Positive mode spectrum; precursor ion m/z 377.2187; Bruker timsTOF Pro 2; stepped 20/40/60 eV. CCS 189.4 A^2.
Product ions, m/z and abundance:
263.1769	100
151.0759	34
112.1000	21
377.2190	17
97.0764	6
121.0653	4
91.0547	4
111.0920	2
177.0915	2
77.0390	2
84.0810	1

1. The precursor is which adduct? [M+H]+
2. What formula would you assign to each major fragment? 263.1769 C15H23N2O2+, 151.0759 C9H11O2+, 121.0653 C8H9O+, 112.1000 C6H12N2+, 97.0764 C5H9N2+, 91.0547 C7H7+
3. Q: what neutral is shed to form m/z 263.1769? C4H6N2O2
4. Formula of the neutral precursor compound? C19H28N4O4
5. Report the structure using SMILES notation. COCc1noc(C(C)N2CCN(Cc3cc(OC)cc(OC)c3)CC2)n1
